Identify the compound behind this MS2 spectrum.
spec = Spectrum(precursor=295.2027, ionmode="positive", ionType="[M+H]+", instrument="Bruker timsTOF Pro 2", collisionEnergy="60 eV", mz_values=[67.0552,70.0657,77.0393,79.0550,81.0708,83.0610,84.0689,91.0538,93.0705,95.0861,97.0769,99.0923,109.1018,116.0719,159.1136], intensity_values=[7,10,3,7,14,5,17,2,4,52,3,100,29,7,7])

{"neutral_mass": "294.1943", "precursor_ion": "C16H27N2O3+", "formula": "C16H26N2O3", "rdbe": "5", "smiles": "O=C(CC1CC2CCC1C2)N1CCN(CC(=O)OC)CC1"}
